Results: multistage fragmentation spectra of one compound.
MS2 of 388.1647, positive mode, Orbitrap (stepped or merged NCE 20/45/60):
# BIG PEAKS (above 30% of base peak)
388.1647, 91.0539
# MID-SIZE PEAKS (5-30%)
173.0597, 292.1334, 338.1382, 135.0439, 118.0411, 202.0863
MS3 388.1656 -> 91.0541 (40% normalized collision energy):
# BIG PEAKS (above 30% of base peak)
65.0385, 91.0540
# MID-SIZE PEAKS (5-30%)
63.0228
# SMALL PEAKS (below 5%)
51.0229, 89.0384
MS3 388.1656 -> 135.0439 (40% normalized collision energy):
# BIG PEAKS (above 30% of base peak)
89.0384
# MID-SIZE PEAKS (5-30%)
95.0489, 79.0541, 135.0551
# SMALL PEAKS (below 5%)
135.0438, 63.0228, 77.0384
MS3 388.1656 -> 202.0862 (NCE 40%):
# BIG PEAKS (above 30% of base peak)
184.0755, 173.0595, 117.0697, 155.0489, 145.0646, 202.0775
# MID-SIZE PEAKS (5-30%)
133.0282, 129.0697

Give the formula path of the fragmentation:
C23H22N3O3+ -(C16H15N3O3)-> C7H7+
C23H22N3O3+ -(C15H15N3O)-> C8H7O2+
C23H22N3O3+ -(C11H10N2O)-> C12H12NO2+
{"adduct": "[M+H]+", "formula": "C23H21N3O3", "smiles": "O=C1OC2(CCCN(C(=O)c3ccc(Cn4ccnc4)cc3)C2)c2ccccc21"}
